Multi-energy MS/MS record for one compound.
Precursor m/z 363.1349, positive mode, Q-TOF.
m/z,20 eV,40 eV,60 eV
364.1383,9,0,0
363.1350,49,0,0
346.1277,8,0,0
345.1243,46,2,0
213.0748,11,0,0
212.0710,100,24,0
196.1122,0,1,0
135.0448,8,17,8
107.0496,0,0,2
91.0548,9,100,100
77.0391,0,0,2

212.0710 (C13H10NO2+) dominates at low energy and 91.0548 (C7H7+) at high energy.
Question: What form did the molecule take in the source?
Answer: [M+H]+
Question: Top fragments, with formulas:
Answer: 345.1243 C21H17N2O3+; 212.0710 C13H10NO2+; 135.0448 C8H7O2+; 91.0548 C7H7+
Question: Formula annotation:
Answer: C21H18N2O4
Question: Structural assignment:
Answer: O=C(O)c1cccc(CNC(=O)c2cccn(Cc3ccccc3)c2=O)c1
Question: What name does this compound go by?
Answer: 3-{[(1-benzyl-2-oxo-1,2-dihydropyridin-3-yl)formamido]methyl}benzoic acid
